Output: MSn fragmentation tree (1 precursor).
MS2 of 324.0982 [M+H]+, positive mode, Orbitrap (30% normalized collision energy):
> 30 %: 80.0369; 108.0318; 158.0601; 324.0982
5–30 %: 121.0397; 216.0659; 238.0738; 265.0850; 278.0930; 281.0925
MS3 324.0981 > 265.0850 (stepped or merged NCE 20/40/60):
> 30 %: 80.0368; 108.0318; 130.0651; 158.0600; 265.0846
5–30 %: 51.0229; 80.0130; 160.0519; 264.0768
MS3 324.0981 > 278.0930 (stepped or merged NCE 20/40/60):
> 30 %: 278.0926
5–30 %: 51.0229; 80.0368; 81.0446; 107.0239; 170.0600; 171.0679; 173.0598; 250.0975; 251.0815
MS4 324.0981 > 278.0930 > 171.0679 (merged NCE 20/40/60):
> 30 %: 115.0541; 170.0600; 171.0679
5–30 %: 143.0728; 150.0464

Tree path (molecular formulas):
C17H14N3O4+ -(CH2O2)-> C16H12N3O2+ -(C5H3N2O)-> C11H9NO+
{"formula": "C17H13N3O4", "smiles": "O=C(O)COc1ccc(NC(=O)c2ccnnc2)c2ccccc12"}
